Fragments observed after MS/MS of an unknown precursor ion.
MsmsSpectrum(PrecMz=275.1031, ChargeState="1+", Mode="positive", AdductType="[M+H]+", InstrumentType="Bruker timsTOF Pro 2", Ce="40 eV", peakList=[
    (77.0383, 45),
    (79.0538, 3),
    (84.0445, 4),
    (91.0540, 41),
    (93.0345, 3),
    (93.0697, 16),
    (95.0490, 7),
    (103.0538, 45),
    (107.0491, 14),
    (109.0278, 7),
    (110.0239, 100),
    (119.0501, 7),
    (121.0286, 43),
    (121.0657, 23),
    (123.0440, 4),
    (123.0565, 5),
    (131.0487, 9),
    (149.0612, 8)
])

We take [M+H]+, so the intact neutral weighs 275.1031 - 1.0073 = 274.0958 Da.
Considering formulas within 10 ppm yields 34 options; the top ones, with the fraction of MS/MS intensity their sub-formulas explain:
C14H14N2O4 +1.7 ppm, 100%
C11H15FN2O5 -2.5 ppm, 98%
C9H15ClN6O2 +4.8 ppm, 98%
C8H15N6O3P +5.5 ppm, 100%
Tied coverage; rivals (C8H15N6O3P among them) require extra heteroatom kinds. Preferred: C14H14N2O4, +1.7 ppm, RDBE 9.
Reading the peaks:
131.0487 C9H7O+, loss of C5H8N2O3
121.0657 C8H9O+, loss of C6H6N2O3
121.0286 C7H5O2+, loss of C7H10N2O2
110.0239 C5H4NO2+, loss of C9H11NO2
107.0491 C7H7O+, loss of C7H8N2O3
103.0538 C8H7+, loss of C6H8N2O4
93.0697 C7H9+, loss of C7H6N2O4
91.0540 C7H7+, loss of C7H8N2O4
77.0383 C6H5+, loss of C8H10N2O4; phenyl
So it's Cc1cc(C(=O)NCC2COc3ccccc3O2)no1, which fits C14H14N2O4.
